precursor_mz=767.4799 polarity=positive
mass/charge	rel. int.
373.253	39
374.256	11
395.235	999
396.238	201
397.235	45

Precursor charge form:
[2M+Na]+
Exact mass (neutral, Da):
372.2447
Formula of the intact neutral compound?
C19H36N2O3S
MS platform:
Bruker timsTOF Pro 2
CE:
40 eV
Collision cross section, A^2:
278.3
